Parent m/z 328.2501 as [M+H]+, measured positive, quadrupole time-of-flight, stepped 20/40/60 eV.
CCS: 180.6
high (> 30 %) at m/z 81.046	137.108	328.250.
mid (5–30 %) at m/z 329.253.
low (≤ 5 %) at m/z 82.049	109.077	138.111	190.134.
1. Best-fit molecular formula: C19H29N5
2. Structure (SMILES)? c1(NCC2CCN(Cc3cnn(C(C)(C)C)c3)C2)cccc(C)n1
